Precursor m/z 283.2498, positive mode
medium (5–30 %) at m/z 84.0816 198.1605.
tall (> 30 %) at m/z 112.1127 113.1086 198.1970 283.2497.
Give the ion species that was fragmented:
[M+H]+
Candidate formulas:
C15H30N4O (+2.0 ppm), C8H27FN10 (+7.5 ppm)
What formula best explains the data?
C15H30N4O
Annotated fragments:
198.1970 C11H24N3+; 198.1605 C10H20N3O+; 113.1086 C6H13N2+; 112.1127 C7H14N+; 84.0816 C5H10N+
Give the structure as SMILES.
CC(C)NC(=O)N1CCN(CCN2CCCCC2)CC1
Which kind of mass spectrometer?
Bruker timsTOF Pro 2
Which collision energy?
20/40/60 eV combined
CCS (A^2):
164.2
